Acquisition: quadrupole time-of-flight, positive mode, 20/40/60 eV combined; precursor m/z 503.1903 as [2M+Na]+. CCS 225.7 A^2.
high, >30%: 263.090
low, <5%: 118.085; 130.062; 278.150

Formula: C13H12N4O
Precursor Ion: C26H24N8NaO2+
